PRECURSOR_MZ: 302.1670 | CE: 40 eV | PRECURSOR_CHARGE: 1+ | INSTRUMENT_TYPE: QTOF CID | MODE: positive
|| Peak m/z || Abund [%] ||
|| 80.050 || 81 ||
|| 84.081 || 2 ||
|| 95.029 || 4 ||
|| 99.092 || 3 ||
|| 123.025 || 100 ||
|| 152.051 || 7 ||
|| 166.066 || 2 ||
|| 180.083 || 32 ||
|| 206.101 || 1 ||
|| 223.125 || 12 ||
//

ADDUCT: [M+H]+
NEUTRAL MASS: 301.1590
PRECURSOR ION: C17H21FN3O+
FORMULA: C17H20FN3O
RDBE: 9
SMILES: O=C(c1ccccc1F)N1CCCN(Cc2cc[nH]c2)CC1
